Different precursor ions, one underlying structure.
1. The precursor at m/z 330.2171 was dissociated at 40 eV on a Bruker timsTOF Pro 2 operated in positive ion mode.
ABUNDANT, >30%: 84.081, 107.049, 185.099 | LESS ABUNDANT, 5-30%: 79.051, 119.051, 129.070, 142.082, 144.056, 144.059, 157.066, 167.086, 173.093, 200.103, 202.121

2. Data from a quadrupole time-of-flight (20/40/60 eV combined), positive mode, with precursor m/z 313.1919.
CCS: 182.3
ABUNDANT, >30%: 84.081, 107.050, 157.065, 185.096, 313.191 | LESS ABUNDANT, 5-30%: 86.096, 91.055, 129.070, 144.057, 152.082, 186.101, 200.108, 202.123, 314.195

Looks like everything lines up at 329.2098 from 330.2171 as [M+H]+, 329.2112 from 313.1919 as [M+H-NH3]+ neutral.
- Formula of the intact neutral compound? C19H27N3O2
- Fragment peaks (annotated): from the [M+H]+ precursor, 157.066 C11H9O+, 129.070 C10H9+, 119.051 C8H7O+, 107.049 C7H7O+, 84.081 C5H10N+
- Name: 1-{4-amino-3,4-dihydrospiro[1-benzopyran-2,4'-piperidin]-1'-yl}-2-(cyclopropylamino)propan-1-one
- Which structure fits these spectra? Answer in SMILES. C12(CCN(C(=O)C(C)NC3CC3)CC1)CC(N)c1ccccc1O2
